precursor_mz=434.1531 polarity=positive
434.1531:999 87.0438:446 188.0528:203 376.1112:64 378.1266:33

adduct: [M+H]+
candidate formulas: C24H23N3O3S (-0.4 ppm), C19H24ClN7OS (+1.5 ppm), C18H26Cl2FN5O2 (+2.5 ppm); 98 CHNOPSFCl formulas within 5 ppm
formula: C24H23N3O3S
name: PHT-7.3
smiles: Cc1ccc(-c2csc(Cn3nc(CC4OCCCO4)c4ccccc4c3=O)n2)cc1
instrument: Orbitrap ID-X
collision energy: 20% (normalized)
